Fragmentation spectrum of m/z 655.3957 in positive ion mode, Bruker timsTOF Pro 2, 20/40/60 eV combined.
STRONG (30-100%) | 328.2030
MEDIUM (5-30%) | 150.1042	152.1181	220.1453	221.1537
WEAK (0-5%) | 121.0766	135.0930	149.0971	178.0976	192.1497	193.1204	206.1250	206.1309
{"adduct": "[2M+H]+", "formula": "C19H25N3O2", "smiles": "O(c1ccccc1C)C(CC)C(=O)N1CCCC(c2ncc[nH]2)C1"}
